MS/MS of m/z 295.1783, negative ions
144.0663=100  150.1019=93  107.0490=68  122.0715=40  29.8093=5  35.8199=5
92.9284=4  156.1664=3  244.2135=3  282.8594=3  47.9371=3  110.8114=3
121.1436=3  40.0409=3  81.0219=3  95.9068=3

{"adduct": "[M-H]-", "candidate_formulas": "C14H24N4O3 (+2.5 ppm), C9H25ClN8O (+5.4 ppm), C8H25N8O2P (+6.0 ppm), C14H24F4N2 (-6.7 ppm), C9H22F2N8O (-9.7 ppm); 13 CHNOPSFCl formulas within 10 ppm", "formula": "C14H24N4O3", "fragments": "150.1019 C8H12N3-; 144.0663 C6H10NO3-; 122.0715 C6H8N3-", "smiles": "COCCC(CO)NC(=O)Nc1cc(C2CCC2)nn1C", "name": "1-(3-cyclobutyl-1-methyl-1H-pyrazol-5-yl)-3-(1-hydroxy-4-methoxybutan-2-yl)urea", "instrument": "Bruker timsTOF Pro 2", "collision_energy": "stepped 20/40/60 eV", "ccs": "201.8"}
